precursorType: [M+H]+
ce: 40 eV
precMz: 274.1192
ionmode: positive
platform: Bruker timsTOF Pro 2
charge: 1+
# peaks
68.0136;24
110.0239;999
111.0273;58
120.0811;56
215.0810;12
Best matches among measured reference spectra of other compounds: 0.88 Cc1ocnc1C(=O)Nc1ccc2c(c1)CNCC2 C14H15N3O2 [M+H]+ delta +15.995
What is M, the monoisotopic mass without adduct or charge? 273.1113
Neutral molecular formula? C14H15N3O3
Major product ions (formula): 120.0811 C8H10N+; 110.0239 C5H4NO2+
Which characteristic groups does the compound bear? amide; benzene ring
SMILES: CNC(=O)C(NC(=O)c1ncoc1C)c1ccccc1
